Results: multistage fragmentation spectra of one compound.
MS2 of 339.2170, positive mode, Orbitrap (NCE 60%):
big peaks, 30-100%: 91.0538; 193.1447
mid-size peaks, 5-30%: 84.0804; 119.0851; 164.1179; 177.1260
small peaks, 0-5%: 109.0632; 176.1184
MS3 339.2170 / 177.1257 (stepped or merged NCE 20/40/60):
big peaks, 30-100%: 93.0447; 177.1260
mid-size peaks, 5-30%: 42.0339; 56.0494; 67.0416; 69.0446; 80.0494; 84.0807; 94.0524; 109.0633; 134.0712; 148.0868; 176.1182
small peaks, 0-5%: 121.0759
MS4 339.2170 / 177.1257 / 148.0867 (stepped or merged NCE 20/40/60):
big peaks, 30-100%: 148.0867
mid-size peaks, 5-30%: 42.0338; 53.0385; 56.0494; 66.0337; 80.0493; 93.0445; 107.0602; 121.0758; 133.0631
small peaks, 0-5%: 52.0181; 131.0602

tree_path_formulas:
C20H27N4O+, minus C10H12NO gives C10H15N3+, minus C2H5 gives C8H10N3+
ADDUCT: [M+H]+
FORMULA: C20H26N4O
SMILES: CCC(C(=O)NCc1nccc(N2CCCCC2)n1)c1ccccc1
